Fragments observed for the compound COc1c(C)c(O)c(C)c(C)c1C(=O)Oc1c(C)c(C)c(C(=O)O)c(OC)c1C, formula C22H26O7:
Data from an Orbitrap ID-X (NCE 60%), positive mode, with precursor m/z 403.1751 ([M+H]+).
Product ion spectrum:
79.054 3
91.054 4
105.070 2
107.049 3
107.086 4
122.073 2
135.081 7
137.060 4
137.096 2
150.068 59
178.063 30
193.086 100
